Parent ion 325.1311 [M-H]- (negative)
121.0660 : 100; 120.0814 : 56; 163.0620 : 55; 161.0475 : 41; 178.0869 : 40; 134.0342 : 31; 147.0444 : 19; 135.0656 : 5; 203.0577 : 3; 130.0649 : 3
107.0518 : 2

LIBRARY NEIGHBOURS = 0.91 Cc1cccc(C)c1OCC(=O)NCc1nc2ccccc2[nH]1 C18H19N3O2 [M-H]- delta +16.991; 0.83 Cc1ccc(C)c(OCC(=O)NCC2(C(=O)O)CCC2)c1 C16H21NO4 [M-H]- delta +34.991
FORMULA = C17H18N4O3
SMILES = C(=O)(COc1c(C)cccc1C)NCc1nc(-c2ccco2)n[nH]1
NAME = 2-(2,6-dimethylphenoxy)-N-{[3-(furan-2-yl)-1H-1,2,4-triazol-5-yl]methyl}acetamide
INSTRUMENT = Bruker timsTOF Pro 2
COLLISION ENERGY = 40 eV
CCS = 192.2
